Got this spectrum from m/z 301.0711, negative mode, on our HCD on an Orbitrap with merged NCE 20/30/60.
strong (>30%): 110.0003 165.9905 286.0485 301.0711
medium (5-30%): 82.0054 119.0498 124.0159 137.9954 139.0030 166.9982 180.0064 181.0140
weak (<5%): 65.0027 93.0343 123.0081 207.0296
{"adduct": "[M-H]-", "formula": "C16H14O6", "smiles": "COc1c(O)cc2c(c1O)C(=O)CC(c1ccc(O)cc1)O2", "name": "6-Methoxynaringenin", "reported_from": "Scutellaria barbata, Scutellaria baicalensis"}
